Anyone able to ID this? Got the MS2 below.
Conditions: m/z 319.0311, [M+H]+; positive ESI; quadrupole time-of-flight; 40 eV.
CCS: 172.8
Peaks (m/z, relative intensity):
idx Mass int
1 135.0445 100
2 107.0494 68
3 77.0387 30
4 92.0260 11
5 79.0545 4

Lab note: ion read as [M+H]+, so M = 319.0311 - 1.0073 = 318.0238 Da.
Mass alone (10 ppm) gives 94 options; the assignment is C15H11ClN2O2S, error +2.7 ppm, RDBE 11.
Key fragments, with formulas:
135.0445 C8H7O2+, loss of C7H5ClN2S; methylenedioxybenzyl or methoxybenzoyl
107.0494 C7H7O+, loss of C8H5ClN2OS
79.0545 C6H7+, loss of C9H5ClN2O2S
77.0387 C6H5+, loss of C9H7ClN2O2S; phenyl
Substructure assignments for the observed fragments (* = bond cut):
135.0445 *C(=O)c1cccc(OC)c1
107.0494 *c1cccc(OC)c1
79.0545 *c1cccc(*)c1
77.0387 *c1cccc(*)c1
Assigned: N-(6-chloro-1,3-benzothiazol-2-yl)-3-methoxybenzamide / C15H11ClN2O2S / COc1cccc(C(=O)Nc2nc3ccc(Cl)cc3s2)c1
